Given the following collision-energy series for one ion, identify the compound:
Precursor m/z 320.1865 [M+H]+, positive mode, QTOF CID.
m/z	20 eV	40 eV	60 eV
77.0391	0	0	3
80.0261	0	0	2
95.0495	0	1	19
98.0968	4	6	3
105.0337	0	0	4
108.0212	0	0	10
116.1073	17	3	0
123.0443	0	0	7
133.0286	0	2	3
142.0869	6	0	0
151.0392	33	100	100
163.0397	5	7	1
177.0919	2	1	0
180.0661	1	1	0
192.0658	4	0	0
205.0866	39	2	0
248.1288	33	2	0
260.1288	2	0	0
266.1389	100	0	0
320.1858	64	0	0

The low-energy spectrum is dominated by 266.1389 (C14H20NO4+), the high-energy spectrum by 151.0392 (C8H7O3+).
- Annotate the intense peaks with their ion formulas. 266.1389 C14H20NO4+, 248.1288 C14H18NO3+, 205.0866 C12H13O3+, 151.0392 C8H7O3+, 116.1073 C6H14NO+, 95.0495 C6H7O+
- So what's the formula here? C18H25NO4
- What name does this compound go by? 1-[2-(cyclopropylmethoxy)-4-methoxybenzoyl]-4-methylpiperidin-4-ol
- What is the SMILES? COc1ccc(C(=O)N2CCC(C)(O)CC2)c(OCC2CC2)c1
